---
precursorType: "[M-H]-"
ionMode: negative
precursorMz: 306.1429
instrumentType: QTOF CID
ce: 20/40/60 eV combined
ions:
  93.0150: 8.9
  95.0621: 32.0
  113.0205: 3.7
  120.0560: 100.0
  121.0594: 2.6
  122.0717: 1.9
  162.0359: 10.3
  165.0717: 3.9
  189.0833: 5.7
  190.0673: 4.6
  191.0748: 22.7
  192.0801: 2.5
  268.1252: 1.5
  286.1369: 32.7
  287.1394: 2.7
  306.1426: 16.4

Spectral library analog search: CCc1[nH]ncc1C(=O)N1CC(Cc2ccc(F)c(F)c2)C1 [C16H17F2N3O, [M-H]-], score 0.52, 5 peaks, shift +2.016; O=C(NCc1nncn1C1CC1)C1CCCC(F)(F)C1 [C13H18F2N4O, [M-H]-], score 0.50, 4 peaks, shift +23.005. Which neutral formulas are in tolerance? C16H19F2N3O (+1.8 ppm), C9H22N7O3P (-6.5 ppm), C15H21N3O4 (-9.9 ppm); 21 CHNOPSFCl formulas within 10 ppm. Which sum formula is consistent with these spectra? C16H19F2N3O. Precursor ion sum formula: C16H18F2N3O-. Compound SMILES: C(=O)(Cc1cc(C)[nH]n1)NC(CCC)c1ccc(F)cc1F.
